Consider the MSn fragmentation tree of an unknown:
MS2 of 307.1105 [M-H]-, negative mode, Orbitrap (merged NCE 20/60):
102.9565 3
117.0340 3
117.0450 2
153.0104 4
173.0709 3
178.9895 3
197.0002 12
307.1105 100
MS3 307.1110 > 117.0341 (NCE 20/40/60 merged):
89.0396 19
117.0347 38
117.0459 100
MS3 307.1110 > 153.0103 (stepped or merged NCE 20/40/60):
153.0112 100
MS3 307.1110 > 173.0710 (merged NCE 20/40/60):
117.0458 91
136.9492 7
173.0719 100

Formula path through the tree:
C17H20ClO3- -(C9H15ClO2)-> C8H5O-
C17H20ClO3- -(C9H14O2)-> C8H6ClO-
Which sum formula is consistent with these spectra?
C17H21ClO3
Deduced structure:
O=C(C=Cc1ccc(Cl)c(O)c1)OCCC1CCCCC1
